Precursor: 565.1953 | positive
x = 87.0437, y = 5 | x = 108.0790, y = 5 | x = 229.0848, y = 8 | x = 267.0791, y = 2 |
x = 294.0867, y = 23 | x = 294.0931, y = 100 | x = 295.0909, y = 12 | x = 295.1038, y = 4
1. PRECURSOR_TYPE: [2M+Na]+
2. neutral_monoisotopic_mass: 271.1020
3. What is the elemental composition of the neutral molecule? C13H15F2NO3
4. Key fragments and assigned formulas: 108.0790 C5H11NNa+
5. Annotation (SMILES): c1(F)ccc(F)c(C(=O)N(CC(=O)O)CC(C)C)c1
6. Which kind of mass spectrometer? Bruker timsTOF Pro 2
7. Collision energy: 20/40/60 eV combined
